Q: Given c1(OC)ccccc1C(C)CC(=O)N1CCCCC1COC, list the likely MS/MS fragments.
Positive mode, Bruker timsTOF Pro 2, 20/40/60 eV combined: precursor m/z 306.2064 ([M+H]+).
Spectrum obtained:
77.0386 | 8; 79.0543 | 11; 91.0547 | 2; 98.0968 | 27; 103.0546 | 9; 105.0705 | 28; 120.0577 | 4; 121.0648 | 2; 130.1232 | 100; 135.0810 | 74; 274.1807 | 3; 306.2069 | 18
